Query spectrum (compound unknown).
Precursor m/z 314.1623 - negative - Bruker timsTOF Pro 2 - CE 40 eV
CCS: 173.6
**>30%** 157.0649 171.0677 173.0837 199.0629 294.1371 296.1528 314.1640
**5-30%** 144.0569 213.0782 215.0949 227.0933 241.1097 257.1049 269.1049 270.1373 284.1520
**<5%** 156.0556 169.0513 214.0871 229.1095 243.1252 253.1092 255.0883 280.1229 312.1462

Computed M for [M-H]-: 314.1623 + 1.0073 = 315.1696
For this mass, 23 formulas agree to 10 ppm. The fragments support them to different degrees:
C16H21N5O2 +0.2 ppm, 92%
C15H25NO6 +4.4 ppm, 64%
C13H27F2NO3S +5.1 ppm, 70%
The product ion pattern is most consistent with C16H21N5O2 (mass error +0.2 ppm, RDBE 9).
Identify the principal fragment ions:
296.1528 C16H18N5O-, loss of water (H2O)
269.1049 C14H13N4O2-, loss of C2H7N
257.1049 C13H13N4O2-, loss of C3H7N
241.1097 C13H13N4O-, loss of C3H7NO
199.0629 C10H7N4O-, loss of C6H13NO
173.0837 C9H9N4-, loss of C7H11NO2
171.0677 C9H7N4-, loss of C7H13NO2
157.0649 C11H9O-, loss of C5H11N5O
144.0569 C8H6N3-, loss of C8H14N2O2
Substructures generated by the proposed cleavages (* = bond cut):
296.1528 *C1CN(C)CC1CC(=O)NCc1cccc(-c2nnc[nH]2)c1
257.1049 *C(O)C(*)CC(=O)NCc1cccc(-c2nnc[nH]2)c1
241.1097 *CC(*)CC(=O)NCc1cccc(-c2nnc[nH]2)c1
199.0629 *C(=O)NCc1cccc(-c2nnc[nH]2)c1
It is rac-2-[(3R,4S)-4-hydroxy-1-methylpyrrolidin-3-yl]-N-{[3-(4H-1,2,4-triazol-3-yl)phenyl]methyl}acetamide, C16H21N5O2; SMILES string CN1CC(O)C(CC(=O)NCc2cccc(-c3nnc[nH]3)c2)C1.
